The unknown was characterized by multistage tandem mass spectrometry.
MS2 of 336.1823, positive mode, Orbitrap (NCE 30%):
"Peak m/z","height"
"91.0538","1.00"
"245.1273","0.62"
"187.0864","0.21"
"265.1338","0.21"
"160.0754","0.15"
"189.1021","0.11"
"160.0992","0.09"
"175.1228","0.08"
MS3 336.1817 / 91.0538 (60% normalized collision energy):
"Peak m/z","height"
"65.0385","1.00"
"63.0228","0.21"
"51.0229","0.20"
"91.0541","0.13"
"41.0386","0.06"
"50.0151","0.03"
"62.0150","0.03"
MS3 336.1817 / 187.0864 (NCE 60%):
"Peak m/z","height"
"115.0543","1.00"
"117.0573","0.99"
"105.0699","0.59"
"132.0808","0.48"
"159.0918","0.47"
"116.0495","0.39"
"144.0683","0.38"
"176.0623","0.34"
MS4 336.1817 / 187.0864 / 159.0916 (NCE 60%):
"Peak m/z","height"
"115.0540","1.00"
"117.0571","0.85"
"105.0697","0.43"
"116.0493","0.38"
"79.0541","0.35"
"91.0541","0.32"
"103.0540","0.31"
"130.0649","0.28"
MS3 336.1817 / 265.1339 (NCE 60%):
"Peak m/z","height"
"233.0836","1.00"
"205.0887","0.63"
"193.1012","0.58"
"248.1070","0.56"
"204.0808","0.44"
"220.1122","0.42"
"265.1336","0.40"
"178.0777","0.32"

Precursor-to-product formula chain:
C19H22N5O+, minus C12H15N5O gives C7H7+
Precursor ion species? [M+H]+. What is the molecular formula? C19H21N5O. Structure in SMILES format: Cc1ccc(Nc2n[nH]nc2C(=O)N(C)Cc2ccccc2)cc1C. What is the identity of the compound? N-benzyl-5-((3,4-dimethylphenyl)amino)-N-methyl-1H-1,2,3-triazole-4-carboxamide.
